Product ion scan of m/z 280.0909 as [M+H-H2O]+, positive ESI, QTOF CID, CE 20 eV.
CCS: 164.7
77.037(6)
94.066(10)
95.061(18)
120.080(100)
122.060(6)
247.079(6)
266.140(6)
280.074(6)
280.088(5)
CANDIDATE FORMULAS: C16H15N3OS (+2.0 ppm), C14H17FNO3P (+4.0 ppm), C18H13F2NO (-7.9 ppm); 36 CHNOPSFCl formulas within 10 ppm
FORMULA: C16H15N3OS
FRAGMENTS: 120.080 C8H10N+, 94.066 C6H8N+, 77.037 C6H5+
DIAGNOSTIC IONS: 77.037 = phenyl
GROUPS: amide; benzene ring; pyridine; thiazole
SMILES: CCC(NC(=O)c1ccc2ncsc2c1)c1ccccn1
